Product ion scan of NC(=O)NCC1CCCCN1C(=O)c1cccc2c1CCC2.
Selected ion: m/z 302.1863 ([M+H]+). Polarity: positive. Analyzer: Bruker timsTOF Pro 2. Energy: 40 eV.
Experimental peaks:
91.0547 4 C7H7+
115.0552 11 C9H7+
117.0708 41 C9H9+
140.1192 4 C7H14N3+
145.0657 100 C10H9O+
242.1546 10 C16H20NO+
CCS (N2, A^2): 172.0
